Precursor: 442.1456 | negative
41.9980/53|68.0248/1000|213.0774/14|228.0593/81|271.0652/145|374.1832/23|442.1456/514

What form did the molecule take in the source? [M-H]-. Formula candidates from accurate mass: C23H21N7OS (+0.1 ppm), C21H31FNO2PS2 (+2.5 ppm), C16H25ClF3N5O4 (-4.2 ppm); 104 CHNOPSFCl formulas within 5 ppm. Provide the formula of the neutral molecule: C23H21N7OS. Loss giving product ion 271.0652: C10H9N3. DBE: 17. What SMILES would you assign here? Cn1nc(C)c2c(C(=O)NCc3ccccc3Cn3cncn3)cc(-c3cccs3)nc21. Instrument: Orbitrap ID-X. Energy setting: NCE 20.
